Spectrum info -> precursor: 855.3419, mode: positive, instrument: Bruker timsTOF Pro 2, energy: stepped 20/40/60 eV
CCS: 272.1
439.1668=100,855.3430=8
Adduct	[2M+Na]+
Formula	C22H28N2O4S
Precursor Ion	C44H56N4NaO8S2+
